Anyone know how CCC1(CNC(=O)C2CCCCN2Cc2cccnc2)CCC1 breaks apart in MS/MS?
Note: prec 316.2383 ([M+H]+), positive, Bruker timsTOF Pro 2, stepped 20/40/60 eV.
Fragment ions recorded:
30-100%:
92.050, 175.124, 316.239
5-30%:
223.181
0-5%:
65.039, 82.065, 94.065
Collision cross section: 183.5
